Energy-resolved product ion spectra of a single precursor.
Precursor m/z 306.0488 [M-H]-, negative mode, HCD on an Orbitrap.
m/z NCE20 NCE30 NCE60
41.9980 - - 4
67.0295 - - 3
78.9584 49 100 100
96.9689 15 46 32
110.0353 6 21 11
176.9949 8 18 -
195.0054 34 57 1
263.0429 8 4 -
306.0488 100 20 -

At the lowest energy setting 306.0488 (C9H13N3O7P-) is the base peak; at the highest, 78.9584 (O3P-) is.
1. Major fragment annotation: 110.0353 C4H4N3O-; 96.9689 H2O4P-; 78.9584 O3P-
2. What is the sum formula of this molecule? C9H14N3O7P
3. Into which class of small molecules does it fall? Nucleosides, nucleotides, and analogues / Pyrimidine nucleotides
4. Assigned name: [(2R,3S,5R)-3-hydroxy-5-(2-hydroxy-4-iminopyrimidin-1-yl)oxolan-2-yl]methyl dihydrogen phosphate
5. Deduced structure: n1c(N)ccn(C2CC(O)C(COP(=O)(O)O)O2)c1=O
